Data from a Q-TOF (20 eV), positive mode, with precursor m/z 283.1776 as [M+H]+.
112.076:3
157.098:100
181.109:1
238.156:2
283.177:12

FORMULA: C13H22N4O3
FRAGMENTS: 157.098 C7H13N2O2+, 112.076 C6H10NO+
SMILES: CCCCc1nc(CN2CCC(O)(C(N)=O)CC2)no1
